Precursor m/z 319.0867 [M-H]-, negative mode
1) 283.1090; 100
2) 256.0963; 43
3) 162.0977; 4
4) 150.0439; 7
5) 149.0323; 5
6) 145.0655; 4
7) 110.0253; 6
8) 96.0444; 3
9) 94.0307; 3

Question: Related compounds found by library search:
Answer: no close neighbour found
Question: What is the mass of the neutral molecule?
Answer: 320.0928
Question: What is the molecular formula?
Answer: C16H17ClN2O3
Question: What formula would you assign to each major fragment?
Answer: 283.1090 C16H15N2O3-, 256.0963 C15H14NO3-, 150.0439 C7H6N2O2-, 145.0655 C10H9O-, 110.0253 C5H4NO2-
Question: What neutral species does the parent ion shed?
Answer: ClH (hydrogen chloride) to 283.1090
Question: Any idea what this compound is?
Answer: 2-(5-chloro-3-methyl-1,2-oxazol-4-yl)-N-[(3,4-dihydro-2H-1-benzopyran-4-yl)methyl]acetamide
Question: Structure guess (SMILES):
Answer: Cc1noc(Cl)c1CC(=O)NCC1CCOc2ccccc21
Question: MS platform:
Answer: Bruker timsTOF Pro 2
Question: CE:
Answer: 20 eV
Question: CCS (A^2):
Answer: 174.0
